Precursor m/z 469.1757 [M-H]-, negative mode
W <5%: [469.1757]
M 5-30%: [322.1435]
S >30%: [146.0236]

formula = C28H26N2O5
fragments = 322.1435 C20H20NO3-; 146.0236 C8H4NO2-
groups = ester, amide, imide, benzene ring
smiles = CCCCOC(=O)c1ccc(NC(=O)C(Cc2ccccc2)N2C(=O)c3ccccc3C2=O)cc1
instrument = Orbitrap ID-X
collision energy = 20% (normalized)
